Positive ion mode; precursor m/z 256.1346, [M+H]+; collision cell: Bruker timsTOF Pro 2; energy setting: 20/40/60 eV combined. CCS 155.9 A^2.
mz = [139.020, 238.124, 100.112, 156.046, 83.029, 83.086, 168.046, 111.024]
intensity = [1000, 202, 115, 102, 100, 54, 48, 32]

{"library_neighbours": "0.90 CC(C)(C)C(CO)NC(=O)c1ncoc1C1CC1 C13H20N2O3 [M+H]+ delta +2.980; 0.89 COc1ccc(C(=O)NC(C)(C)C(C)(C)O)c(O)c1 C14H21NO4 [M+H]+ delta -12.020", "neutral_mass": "255.1271", "formula": "C13H18FNO3", "fragments": "238.124 C13H17FNO2+, 156.046 C7H7FNO2+, 139.020 C7H4FO2+, 100.112 C6H14N+, 83.029 C5H4F+", "neutral_losses": "H2O (water) to 238.124", "name": "2-fluoro-6-hydroxy-N-(3-hydroxy-4-methylpentyl)benzamide", "smiles": "CC(C)C(O)CCNC(=O)c1c(O)cccc1F"}
